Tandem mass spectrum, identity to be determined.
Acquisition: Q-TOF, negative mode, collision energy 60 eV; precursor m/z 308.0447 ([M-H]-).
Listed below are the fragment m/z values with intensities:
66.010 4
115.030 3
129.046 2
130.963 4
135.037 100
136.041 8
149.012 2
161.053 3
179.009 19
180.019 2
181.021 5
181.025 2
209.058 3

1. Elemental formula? C12H12FN5S2
2. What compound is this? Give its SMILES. CCn1c(CSc2nnc(N)s2)nc2c(F)cccc21
